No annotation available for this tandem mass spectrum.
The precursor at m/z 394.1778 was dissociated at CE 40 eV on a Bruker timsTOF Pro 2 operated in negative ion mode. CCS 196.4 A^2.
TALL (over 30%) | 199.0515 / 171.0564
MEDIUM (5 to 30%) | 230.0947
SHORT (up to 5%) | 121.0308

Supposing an [M-H]- ion, M works out to 394.1778 + 1.0073 = 395.1851 Da.
Against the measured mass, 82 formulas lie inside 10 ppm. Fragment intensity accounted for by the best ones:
C15H25N9O2S -0.3 ppm, 100%
C22H25N3O4 +1.4 ppm, 100%
C19H26FN3O5 -1.4 ppm, 100%
C20H30NO5P -2.7 ppm, 100%
C21H30ClNO4 -3.2 ppm, 100%
Tie-break: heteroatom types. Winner C22H25N3O4 (+1.4 ppm, RDBE 12); runner-up C15H25N9O2S needs more element kinds.
Interpreting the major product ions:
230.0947 C12H12N3O2-, loss of C10H12O2
199.0515 C11H7N2O2-, loss of C11H17NO2
171.0564 C10H7N2O-, loss of C12H17NO3
The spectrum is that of N-[2-(3,4-dimethoxyphenyl)ethyl]-N-methyl-3-(4-oxo-3,4-dihydroquinazolin-2-yl)propanamide, C22H25N3O4, SMILES COc1ccc(CCN(C)C(=O)CCc2nc3ccccc3c(=O)[nH]2)cc1OC.
